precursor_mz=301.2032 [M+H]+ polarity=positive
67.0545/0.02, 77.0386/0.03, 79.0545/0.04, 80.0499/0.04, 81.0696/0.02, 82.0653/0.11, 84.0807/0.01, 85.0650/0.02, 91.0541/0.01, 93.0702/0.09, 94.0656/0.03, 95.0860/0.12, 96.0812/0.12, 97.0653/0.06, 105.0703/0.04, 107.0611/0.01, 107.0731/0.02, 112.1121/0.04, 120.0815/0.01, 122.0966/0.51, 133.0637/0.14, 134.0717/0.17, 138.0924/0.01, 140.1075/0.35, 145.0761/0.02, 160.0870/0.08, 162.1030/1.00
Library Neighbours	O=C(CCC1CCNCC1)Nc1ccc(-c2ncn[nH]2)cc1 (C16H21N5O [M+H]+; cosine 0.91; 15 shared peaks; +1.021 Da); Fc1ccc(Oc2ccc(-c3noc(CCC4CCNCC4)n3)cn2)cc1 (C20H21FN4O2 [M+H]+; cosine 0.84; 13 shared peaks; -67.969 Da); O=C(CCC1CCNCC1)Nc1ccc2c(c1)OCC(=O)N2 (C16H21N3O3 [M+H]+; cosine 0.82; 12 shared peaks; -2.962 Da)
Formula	C17H24N4O
Fragments	162.1030 C9H12N3+; 140.1075 C8H14NO+; 134.0717 C7H8N3+; 122.0966 C8H12N+; 95.0860 C7H11+
Name	N-(1-ethyl-1H-indazol-6-yl)-3-(piperidin-4-yl)propanamide
Smiles	CCn1ncc2ccc(NC(=O)CCC3CCNCC3)cc21
Instrument	Bruker timsTOF Pro 2
Collision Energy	40 eV
Ccs	181.4
